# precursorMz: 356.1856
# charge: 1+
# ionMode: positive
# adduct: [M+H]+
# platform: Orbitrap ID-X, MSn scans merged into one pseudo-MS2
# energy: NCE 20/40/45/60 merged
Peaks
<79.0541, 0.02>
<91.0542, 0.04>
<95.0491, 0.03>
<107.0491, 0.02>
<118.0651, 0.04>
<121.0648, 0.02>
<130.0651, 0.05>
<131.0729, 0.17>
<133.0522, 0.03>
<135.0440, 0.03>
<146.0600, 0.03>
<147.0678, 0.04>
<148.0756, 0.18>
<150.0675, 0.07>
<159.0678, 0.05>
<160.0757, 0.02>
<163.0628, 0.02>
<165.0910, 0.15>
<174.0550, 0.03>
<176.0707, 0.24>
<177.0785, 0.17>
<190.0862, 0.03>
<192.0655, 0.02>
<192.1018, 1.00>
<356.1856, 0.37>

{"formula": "C21H25NO4", "fragments": "192.1018 C11H14NO2+; 177.0785 C10H11NO2+; 176.0707 C10H10NO2+; 148.0756 C9H10NO+; 131.0729 C9H9N+", "smiles": "COc1cc2c(cc1OC)C1Cc3ccc(OC)c(OC)c3CN1CC2", "name": "Rotundine"}
